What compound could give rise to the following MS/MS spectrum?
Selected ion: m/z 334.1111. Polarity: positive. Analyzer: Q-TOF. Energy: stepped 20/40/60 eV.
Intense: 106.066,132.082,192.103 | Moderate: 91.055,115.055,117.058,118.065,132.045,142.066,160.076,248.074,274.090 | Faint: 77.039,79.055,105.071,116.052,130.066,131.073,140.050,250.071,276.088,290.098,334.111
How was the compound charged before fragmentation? [M+H]+. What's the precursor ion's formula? C17H20NO4S+. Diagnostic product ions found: 91.055 = benzyl/tropylium, 77.039 = phenyl. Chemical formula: C17H19NO4S. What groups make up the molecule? amide, methoxy, benzene ring. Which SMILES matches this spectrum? COC(C)C(=O)Nc1ccccc1CS(=O)(=O)c1ccccc1.
